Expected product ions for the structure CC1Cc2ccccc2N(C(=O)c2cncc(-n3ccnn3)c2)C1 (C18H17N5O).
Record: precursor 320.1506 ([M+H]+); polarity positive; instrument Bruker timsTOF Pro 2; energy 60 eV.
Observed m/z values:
M/Z | rel. int.
78.0340 | 909
79.0415 | 684
117.0449 | 447
118.0653 | 494
146.0967 | 999
154.0650 | 445
181.0760 | 667
209.0707 | 439
